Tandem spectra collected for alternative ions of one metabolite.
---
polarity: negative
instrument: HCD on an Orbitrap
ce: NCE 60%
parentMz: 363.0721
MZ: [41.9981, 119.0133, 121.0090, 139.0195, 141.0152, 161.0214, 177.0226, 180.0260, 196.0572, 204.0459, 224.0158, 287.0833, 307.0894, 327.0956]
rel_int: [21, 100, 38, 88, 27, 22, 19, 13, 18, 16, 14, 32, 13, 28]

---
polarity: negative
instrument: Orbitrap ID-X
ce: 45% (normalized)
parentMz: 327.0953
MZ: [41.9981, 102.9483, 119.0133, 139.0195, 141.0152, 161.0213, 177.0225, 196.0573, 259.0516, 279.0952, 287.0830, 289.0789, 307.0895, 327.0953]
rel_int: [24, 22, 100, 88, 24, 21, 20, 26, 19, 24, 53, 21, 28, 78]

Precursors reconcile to 328.1027 from 363.0721 as [M+Cl]-; 328.1026 from 327.0953 as [M-H]-.
FORMULA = C15H15F3N2O3
FRAGMENTS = from the [M+Cl]- precursor, 327.0956 C15H14F3N2O3-; 287.0833 C15H12FN2O3-; 121.0090 C7H2FO-; 119.0133 C7H3O2-; 41.9981 CNO-
SMILES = O=C(c1cc(O)ccc1C(F)(F)F)N1CCN(C2CC2)C(=O)C1
